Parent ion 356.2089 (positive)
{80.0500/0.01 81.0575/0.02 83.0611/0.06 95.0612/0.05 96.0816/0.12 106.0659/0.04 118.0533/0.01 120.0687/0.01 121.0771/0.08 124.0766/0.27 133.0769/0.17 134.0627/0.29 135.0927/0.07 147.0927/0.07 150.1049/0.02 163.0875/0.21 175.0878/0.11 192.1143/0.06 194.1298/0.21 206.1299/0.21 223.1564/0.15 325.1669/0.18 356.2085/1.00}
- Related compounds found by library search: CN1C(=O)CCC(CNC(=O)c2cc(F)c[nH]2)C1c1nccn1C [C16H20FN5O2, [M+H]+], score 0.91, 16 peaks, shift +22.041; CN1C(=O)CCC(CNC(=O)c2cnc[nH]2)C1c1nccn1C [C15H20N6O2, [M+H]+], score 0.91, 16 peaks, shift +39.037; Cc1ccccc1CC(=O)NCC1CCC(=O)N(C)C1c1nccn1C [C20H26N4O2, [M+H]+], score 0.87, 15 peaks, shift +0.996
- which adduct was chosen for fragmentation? [M+H]+
- Mass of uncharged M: 355.2008
- Molecular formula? C19H25N5O2
- What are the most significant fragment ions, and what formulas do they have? 163.0875 C9H11N2O+; 134.0627 C8H8NO+; 124.0766 C7H10NO+
- Which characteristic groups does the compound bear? amide; lactam; pyridine; imidazole
- Compound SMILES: Cc1ccc(CC(=O)NCC2CCC(=O)N(C)C2c2nccn2C)cn1
- Instrument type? Bruker timsTOF Pro 2
- CE: 20/40/60 eV combined
- Collision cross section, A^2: 183.6
